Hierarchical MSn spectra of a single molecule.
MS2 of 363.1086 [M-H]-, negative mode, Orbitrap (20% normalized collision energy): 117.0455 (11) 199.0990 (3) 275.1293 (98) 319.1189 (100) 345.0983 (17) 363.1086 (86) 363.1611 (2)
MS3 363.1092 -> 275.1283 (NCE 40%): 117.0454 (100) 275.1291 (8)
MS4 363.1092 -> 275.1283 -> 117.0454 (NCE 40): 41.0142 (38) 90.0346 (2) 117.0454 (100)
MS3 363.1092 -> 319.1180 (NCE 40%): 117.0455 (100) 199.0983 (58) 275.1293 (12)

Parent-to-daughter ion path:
C19H15N4O4- -(C2O4)-> C17H15N4-
C19H15N4O4- -(CO2)-> C18H15N4O2-
What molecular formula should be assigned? C19H16N4O4. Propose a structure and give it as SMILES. Cc1cc(Nc2ccccc2C(=O)O)nc(Nc2cccc(C(=O)O)c2)n1.
